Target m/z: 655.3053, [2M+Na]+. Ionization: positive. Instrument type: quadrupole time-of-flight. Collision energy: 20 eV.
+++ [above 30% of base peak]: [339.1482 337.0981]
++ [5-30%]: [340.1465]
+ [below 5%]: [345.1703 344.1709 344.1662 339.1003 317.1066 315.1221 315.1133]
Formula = C18H21FN2O2
Rdbe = 9
